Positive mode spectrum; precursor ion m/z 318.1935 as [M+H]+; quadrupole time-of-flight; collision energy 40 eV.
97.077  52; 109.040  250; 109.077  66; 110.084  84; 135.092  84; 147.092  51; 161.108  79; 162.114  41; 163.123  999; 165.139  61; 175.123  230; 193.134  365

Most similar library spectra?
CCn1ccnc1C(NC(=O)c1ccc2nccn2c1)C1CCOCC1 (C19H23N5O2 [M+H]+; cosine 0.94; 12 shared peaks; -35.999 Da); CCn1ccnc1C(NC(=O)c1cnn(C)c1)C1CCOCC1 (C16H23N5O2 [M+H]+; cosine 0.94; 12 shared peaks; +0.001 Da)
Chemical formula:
C16H23N5O2
Precursor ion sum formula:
C16H24N5O2+
Deduced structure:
O=C(NC(c1nccn1CC)C1CCOCC1)c1cn[nH]c1C
